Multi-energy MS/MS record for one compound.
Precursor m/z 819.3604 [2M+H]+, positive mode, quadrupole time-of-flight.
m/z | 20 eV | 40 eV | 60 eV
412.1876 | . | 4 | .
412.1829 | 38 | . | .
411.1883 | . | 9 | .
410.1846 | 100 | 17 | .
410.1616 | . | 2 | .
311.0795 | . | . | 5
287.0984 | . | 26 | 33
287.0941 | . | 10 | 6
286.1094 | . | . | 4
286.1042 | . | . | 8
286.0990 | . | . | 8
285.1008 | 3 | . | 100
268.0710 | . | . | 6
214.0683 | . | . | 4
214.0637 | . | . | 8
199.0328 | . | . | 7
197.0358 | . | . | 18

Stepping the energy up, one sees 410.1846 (C20H29ClN3O4+) lose its lead to 285.1008 (C13H18ClN2O3+).
Assigned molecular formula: C20H28ClN3O4. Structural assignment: N(CCC(=O)NCCc1cc(Cl)c2c(c1)OCCO2)C(=O)NC1CCCCC1. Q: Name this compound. N-[2-(8-chloro-2,3-dihydro-1,4-benzodioxin-6-yl)ethyl]-3-[(cyclohexylcarbamoyl)amino]propanamide.
